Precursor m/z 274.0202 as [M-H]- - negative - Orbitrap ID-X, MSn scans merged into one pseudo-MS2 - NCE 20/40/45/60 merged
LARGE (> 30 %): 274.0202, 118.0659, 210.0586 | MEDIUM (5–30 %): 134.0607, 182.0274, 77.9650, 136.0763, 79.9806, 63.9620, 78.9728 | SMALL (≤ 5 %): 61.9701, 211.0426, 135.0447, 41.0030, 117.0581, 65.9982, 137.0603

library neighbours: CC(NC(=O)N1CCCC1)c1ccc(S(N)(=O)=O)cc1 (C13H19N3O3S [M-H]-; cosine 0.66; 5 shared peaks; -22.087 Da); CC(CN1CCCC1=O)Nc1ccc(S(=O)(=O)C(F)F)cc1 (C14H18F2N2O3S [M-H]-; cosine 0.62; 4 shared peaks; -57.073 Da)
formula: C10H13NO4S2
fragments: 210.0586 C10H12NO2S-; 182.0274 C8H8NO2S-; 79.9806 H2NO2S-; 78.9728 HNO2S-; 77.9650 NO2S-; 63.9620 O2S-; 61.9701 NOS-
neutral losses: O2S (sulfur dioxide) to 210.0586
groups: sulfone, sulfonamide, benzene ring
smiles: Cc1cc2c(cc1S(N)(=O)=O)S(=O)(=O)CCC2
name: meticrane
